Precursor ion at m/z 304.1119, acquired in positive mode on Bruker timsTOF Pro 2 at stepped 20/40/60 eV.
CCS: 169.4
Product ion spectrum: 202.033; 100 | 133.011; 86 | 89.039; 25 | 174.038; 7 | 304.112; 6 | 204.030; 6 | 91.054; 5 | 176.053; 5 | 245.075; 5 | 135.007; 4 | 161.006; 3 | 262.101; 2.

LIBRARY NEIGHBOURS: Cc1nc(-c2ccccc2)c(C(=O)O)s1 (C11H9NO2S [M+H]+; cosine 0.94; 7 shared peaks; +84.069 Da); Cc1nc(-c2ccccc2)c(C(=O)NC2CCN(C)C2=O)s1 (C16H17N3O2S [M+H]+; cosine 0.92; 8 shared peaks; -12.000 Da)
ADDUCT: [M+H]+
NEUTRAL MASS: 303.1041
FORMULA: C15H17N3O2S
SMILES: CC(=O)NCCNC(=O)c1sc(C)nc1-c1ccccc1
